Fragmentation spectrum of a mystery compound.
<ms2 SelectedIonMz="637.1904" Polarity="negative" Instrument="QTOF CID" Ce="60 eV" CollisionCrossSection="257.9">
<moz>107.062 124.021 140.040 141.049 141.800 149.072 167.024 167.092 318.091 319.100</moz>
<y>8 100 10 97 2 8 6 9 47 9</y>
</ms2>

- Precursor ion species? [2M-H]-
- exact_mass_neutral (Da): 319.0991
- What's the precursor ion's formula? C30H33N6O6S2-
- Fragmentation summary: 149.072 C8H9N2O-; 141.049 C6H9N2S-; 124.021 C6H6NS-
- Interpret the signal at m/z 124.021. C6H6NS-
- So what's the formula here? C15H17N3O3S
- Anyone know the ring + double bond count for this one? 9
- Elucidated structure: CCc1nc(CNC(=O)NCc2ccc(C(=O)O)cc2)cs1
